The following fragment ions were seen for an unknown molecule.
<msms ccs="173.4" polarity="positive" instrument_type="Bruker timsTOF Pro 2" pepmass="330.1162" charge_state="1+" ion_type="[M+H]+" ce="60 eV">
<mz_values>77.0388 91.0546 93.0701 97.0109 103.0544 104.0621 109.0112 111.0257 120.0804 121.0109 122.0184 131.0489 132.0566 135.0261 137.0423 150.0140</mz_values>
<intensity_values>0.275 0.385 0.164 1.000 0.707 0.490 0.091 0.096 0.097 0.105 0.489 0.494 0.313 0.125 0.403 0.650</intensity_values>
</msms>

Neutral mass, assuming [M+H]+: 330.1162 - 1.0073 = 329.1089 Da.
Only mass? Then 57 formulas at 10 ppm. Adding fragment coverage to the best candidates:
C11H19N7OS2 -1.0 ppm, 100%
C18H19NO3S +1.1 ppm, 100%
C15H20FNO4S -2.4 ppm, 100%
In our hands C18H19NO3S and C11H19N7OS2 covered the product ions equally; we went with C18H19NO3S (+1.1 ppm, RDBE 10).
Fragment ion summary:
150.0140 C8H6OS+, loss of C10H14NO2
137.0423 C8H9S+, loss of C10H11NO3
131.0489 C9H7O+, loss of C9H13NO2S
122.0184 C7H6S+, loss of C11H14NO3
104.0621 C8H8+, loss of C10H12NO3S
103.0544 C8H7+, loss of C10H13NO3S
97.0109 C5H5S+, loss of C13H15NO3
Annotation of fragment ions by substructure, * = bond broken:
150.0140 *C(=O)C1CC1c1sccc1*
137.0423 *C1CC1c1sccc1C
131.0489 *C(=O)C(*)Cc1ccccc1
122.0184 *c1ccsc1C1CC1*
Final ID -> Cc1ccsc1C1CC1C(=O)NC(Cc1ccccc1)C(=O)O | C18H19NO3S
